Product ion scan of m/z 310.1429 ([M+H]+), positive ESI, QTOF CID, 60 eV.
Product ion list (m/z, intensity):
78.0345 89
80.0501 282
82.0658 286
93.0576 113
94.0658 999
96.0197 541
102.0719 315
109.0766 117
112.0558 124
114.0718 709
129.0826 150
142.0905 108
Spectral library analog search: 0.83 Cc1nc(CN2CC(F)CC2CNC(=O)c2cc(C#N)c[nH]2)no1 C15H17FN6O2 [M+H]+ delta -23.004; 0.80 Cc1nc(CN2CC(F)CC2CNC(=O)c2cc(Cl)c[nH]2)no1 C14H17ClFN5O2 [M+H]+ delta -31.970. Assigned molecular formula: C12H16FN7O2. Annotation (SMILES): Cc1nc(CN2CC(F)CC2CNC(=O)c2c[nH]nn2)no1.
